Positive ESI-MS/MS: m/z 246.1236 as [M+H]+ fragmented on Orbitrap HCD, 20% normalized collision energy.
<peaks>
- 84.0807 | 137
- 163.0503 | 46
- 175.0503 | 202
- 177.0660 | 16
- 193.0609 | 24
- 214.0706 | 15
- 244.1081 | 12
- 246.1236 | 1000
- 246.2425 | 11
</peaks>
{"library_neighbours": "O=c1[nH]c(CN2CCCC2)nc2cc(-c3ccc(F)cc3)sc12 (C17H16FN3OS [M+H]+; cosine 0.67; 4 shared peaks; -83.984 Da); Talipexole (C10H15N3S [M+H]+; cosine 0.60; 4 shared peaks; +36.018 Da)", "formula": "C13H15N3O2", "precursor_ion": "C13H16N3O2+", "fragments": "175.0503 C9H7N2O2+; 163.0503 C8H7N2O2+; 84.0807 C5H10N+", "neutral_losses": "C4H9N (pyrrolidine) to 175.0503", "smiles": "O=C(O)c1cccn2cc(CN3CCCC3)nc12"}
